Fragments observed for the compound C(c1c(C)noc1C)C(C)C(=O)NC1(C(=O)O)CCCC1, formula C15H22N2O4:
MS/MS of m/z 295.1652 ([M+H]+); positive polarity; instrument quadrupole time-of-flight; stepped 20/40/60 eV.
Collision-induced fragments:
mz = 80.0500 intensity = 4, mz = 81.0579 intensity = 5, mz = 84.0815 intensity = 100, mz = 95.0738 intensity = 5, mz = 96.0813 intensity = 21, mz = 110.0607 intensity = 40, mz = 130.0870 intensity = 34, mz = 138.0921 intensity = 96, mz = 166.0871 intensity = 15, mz = 249.1606 intensity = 68, mz = 277.1558 intensity = 4, mz = 295.1665 intensity = 52
Ion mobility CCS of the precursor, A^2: 164.7
